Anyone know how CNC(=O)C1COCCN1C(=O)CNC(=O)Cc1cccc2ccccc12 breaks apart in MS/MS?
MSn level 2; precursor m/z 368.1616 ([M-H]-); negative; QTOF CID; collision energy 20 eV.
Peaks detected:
74.026 17
113.036 12
141.071 12
167.050 8
169.062 3
170.093 13
182.058 4
200.104 19
224.071 13
226.084 6
242.082 100
368.160 3
